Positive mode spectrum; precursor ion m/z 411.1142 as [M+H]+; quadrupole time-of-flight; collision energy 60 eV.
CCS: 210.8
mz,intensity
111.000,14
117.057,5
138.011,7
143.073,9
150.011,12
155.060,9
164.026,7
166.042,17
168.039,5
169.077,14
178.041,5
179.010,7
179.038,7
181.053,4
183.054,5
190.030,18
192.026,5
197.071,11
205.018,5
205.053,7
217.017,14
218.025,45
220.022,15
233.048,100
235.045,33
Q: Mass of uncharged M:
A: 410.1058
Q: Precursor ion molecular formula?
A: C20H17ClFN6O+
Q: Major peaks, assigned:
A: 233.048 C12H10ClN2O+, 217.017 C11H6ClN2O+, 111.000 C6H4Cl+
Q: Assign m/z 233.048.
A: C12H10ClN2O+
Q: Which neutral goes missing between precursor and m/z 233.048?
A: C8H7FN4
Q: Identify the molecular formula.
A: C20H16ClFN6O
Q: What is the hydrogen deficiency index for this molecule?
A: 15
Q: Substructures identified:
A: amide, benzene ring, pyrazole, aryl fluoride, aryl chloride
Q: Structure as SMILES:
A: CCc1c(C(=O)Nc2cc(-c3nc[nH]n3)ccc2F)cnn1-c1cccc(Cl)c1
